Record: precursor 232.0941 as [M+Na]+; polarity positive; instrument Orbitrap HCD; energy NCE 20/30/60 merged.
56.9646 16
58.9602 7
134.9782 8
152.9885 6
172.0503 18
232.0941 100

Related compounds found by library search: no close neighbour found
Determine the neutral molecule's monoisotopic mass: 209.1052
Which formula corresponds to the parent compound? C11H15NO3
Fragmentation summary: 172.0503 C9H9NaO2+
Structure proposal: O=C(O)C1C2CCC(C2)N1C(=O)C1CC1
